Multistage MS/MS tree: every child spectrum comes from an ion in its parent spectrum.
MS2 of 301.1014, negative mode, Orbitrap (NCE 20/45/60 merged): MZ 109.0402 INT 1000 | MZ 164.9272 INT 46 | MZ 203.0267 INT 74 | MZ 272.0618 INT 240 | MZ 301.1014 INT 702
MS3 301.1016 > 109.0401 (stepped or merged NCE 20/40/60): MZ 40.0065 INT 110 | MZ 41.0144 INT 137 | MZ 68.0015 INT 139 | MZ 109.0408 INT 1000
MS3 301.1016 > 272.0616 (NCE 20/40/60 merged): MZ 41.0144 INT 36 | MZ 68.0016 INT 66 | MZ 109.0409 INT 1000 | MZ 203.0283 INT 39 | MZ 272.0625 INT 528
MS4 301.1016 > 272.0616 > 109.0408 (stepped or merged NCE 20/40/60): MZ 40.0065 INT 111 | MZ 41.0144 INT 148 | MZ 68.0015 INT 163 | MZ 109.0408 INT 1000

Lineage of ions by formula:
C16H17N2O2S- -(C2H5)-> C14H12N2O2S-
1. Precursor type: [M-H]-
2. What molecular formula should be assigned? C16H18N2O2S
3. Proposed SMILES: CCOc1ccc(-c2nc(NC(=O)C3CC3)sc2C)cc1
4. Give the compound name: N-[4-(4-ethoxyphenyl)-5-methyl-1,3-thiazol-2-yl]cyclopropanecarboxamide
